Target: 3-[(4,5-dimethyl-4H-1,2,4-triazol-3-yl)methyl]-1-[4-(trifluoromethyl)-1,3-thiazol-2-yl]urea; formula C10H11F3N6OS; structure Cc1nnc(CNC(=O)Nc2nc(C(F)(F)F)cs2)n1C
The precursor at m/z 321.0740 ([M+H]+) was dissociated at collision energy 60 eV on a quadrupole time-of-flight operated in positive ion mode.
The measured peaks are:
98.0714 55 C4H8N3+
110.0714 999 C5H8N3+
153.0772 143 C6H9N4O+
174.9783 49 C5HF2N2OS+
Collision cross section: 170.0
